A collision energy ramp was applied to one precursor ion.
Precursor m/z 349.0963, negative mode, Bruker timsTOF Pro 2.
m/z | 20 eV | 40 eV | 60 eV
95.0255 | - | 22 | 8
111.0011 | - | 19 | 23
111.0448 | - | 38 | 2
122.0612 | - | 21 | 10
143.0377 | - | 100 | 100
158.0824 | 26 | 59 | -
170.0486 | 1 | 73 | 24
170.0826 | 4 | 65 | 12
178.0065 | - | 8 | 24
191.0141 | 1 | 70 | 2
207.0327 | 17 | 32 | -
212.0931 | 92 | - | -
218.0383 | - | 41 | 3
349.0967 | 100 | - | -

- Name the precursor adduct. [M-H]-
- Fragment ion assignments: 218.0383 C12H9ClNO-; 207.0327 C10H8ClN2O-; 178.0065 C9H5ClNO-; 170.0826 C8H12NO3-; 170.0486 C10H6N2O-; 158.0824 C7H12NO3-; 122.0612 C7H8NO-; 111.0448 C6H7O2-
- Anyone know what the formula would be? C17H19ClN2O4
- What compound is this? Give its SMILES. O=C(O)CC1(NCc2cc(-c3ccc(Cl)cc3)no2)CCOCC1
